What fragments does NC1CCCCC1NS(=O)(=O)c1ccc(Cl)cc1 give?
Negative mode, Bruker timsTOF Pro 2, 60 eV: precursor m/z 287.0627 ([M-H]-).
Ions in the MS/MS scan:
63.963 <25> <O2S->, 78.973 <8> <HNO2S->, 79.981 <32> <H2NO2S->, 111.001 <100> <C6H4Cl->, 125.004 <14>, 126.012 <59>, 174.962 <8> <C6H4ClO2S->, 189.972 <34>, 189.977 <9>
